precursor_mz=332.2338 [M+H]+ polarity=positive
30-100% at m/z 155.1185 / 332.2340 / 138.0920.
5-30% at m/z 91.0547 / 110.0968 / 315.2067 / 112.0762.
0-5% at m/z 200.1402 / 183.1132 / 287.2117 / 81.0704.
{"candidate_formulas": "C19H29N3O2 (+1.6 ppm), C14H29F4N3O (+5.6 ppm), C12H26FN9O (+6.3 ppm), C15H25N9 (+9.8 ppm); 13 CHNOPSFCl formulas within 10 ppm", "formula": "C19H29N3O2", "smiles": "CCCC(NC(=O)C(C)N1CCC(C(N)=O)CC1)c1ccccc1", "instrument": "Bruker timsTOF Pro 2", "collision_energy": "20/40/60 eV combined", "ccs": "188.9"}
